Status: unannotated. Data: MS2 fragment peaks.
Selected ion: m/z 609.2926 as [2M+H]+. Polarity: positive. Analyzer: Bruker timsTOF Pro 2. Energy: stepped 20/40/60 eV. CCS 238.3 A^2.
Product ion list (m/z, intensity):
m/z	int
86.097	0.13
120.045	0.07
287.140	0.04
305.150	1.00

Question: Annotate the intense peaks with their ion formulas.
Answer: 305.150 C16H21N2O4+, 120.045 C7H6NO+, 86.097 C5H12N+
Question: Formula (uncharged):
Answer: C16H20N2O4
Question: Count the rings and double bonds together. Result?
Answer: 8
Question: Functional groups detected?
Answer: carboxylic acid, amide, lactam, benzene ring
Question: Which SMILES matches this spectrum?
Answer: CC(C)CN1CC(C(=O)Nc2cccc(C(=O)O)c2)CC1=O
